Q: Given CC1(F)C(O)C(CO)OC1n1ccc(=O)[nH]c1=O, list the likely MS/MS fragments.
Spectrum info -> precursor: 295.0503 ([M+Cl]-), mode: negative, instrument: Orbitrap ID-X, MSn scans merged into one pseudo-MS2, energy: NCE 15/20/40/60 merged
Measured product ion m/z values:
**S, over 30%** 41.998 [CNO-], 108.045, 196.061 [C9H10NO4-], 239.067 [C10H11N2O5-], 259.073 [C10H12FN2O5-], 295.049
**M, 5 to 30%** 59.014 [C2H3O2-]
**W, up to 5%** 216.067 [C9H11FNO4-]
